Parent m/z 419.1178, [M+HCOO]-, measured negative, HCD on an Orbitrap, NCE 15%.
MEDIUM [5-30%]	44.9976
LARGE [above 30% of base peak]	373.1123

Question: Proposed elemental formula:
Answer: C20H20ClFN2O2
Question: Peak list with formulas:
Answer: 373.1123 C20H19ClFN2O2-
Question: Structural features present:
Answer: amide; benzene ring; aryl fluoride; aryl chloride
Question: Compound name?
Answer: N-[(3-CHLORO-4-FLUOROPHENYL)METHYL]-1-(4-ACETAMIDOPHENYL)CYCLOBUTANE-1-CARBOXAMIDE
Question: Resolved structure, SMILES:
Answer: CC(=O)Nc1ccc(C2(C(=O)NCc3ccc(F)c(Cl)c3)CCC2)cc1
